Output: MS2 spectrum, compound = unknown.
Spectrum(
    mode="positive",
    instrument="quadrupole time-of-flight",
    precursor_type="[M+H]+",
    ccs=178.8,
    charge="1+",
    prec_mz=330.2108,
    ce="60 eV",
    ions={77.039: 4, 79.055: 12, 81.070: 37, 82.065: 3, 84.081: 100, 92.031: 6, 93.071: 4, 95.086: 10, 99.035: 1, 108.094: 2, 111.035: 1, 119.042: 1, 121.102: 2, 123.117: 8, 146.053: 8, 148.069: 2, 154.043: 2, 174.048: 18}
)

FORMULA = C15H25F2N5O
NAME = 3-[1-(2,2-difluoroethyl)-1H-pyrazol-4-yl]-1-(2,2,6,6-tetramethylpiperidin-4-yl)urea
SMILES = CC1(C)CC(NC(=O)Nc2cnn(CC(F)F)c2)CC(C)(C)N1
